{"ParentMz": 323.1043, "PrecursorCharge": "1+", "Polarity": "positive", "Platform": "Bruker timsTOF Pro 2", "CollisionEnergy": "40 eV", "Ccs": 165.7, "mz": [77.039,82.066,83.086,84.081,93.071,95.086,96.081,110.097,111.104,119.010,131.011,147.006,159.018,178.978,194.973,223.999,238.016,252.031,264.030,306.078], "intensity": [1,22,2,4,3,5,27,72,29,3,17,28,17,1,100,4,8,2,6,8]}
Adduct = [M+H]+
Formula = C13H17F3N2O2S
Smiles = CC(N)C1CCCCN1S(=O)(=O)c1ccc(F)c(F)c1F
